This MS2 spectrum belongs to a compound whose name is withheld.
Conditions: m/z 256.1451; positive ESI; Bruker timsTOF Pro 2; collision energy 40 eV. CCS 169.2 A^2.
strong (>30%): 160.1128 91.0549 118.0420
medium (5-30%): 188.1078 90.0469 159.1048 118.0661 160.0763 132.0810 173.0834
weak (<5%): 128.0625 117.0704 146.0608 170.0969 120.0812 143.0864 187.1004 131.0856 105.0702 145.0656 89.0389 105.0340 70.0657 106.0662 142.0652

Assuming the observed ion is [M+H]+, M is 256.1451 - 1.0073 = 255.1378 Da.
There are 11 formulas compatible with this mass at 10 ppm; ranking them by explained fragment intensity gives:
C15H17N3O +2.6 ppm, 95%
C12H18FN3O2 -1.9 ppm, 79%
C13H22NO2P -3.9 ppm, 78%
Of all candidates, C15H17N3O explains the product ions best (+2.6 ppm, RDBE 9).
MS2 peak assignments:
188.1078 C12H14NO+, loss of C3H4N2
160.1128 C11H14N+, loss of C4H4N2O
160.0763 C10H10NO+, loss of C5H8N2
159.1048 C11H13N+, loss of C4H5N2O
118.0661 C8H8N+, loss of C7H10N2O
91.0549 C7H7+, loss of C8H11N3O; benzyl/tropylium
90.0469 C7H6+, loss of C8H12N3O
The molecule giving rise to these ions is C1CCN(C(=O)c2ccc(Cn3ccnc3)cc2)C1 (C15H17N3O).
